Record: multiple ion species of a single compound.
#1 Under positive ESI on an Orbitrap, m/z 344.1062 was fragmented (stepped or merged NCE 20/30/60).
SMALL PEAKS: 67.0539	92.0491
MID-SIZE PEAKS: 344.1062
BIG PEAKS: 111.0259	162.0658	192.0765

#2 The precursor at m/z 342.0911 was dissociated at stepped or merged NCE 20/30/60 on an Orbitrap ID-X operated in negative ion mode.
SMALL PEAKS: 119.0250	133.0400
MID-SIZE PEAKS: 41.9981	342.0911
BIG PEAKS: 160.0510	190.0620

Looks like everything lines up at 343.0989 from 344.1062 as [M+H]+; 343.0984 from 342.0911 as [M-H]- neutral.
- Suggest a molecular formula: C17H17N3O3S
- Assigned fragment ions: from the [M+H]+ precursor, 192.0765 C9H10N3O2+, 162.0658 C8H8N3O+, 111.0259 C6H7S+
- Proposed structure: Cc1ccc(CCc2nc(-c3cc4c([nH]c3=O)CCOC4)no2)s1
